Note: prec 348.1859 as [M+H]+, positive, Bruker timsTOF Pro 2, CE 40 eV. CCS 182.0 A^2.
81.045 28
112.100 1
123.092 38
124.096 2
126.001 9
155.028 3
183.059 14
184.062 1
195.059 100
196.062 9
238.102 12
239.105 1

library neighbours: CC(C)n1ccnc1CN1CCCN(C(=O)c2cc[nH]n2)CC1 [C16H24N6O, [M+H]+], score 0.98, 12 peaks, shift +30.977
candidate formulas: C17H25N5OS (+1.8 ppm), C19H26ClN3O (+6.3 ppm), C17H22FN5O2 (+8.3 ppm); 35 CHNOPSFCl formulas within 10 ppm
formula: C17H25N5OS
fragments: 238.102 C11H16N3OS+; 195.059 C9H11N2OS+; 183.059 C8H11N2OS+; 126.001 C5H4NOS+; 123.092 C7H11N2+; 81.045 C4H5N2+
smiles: O=C(c1csc(C)n1)N1CCCN(Cc2nccn2C(C)C)CC1
name: 1-(2-methyl-1,3-thiazole-4-carbonyl)-4-{[1-(propan-2-yl)-1H-imidazol-2-yl]methyl}-1,4-diazepane
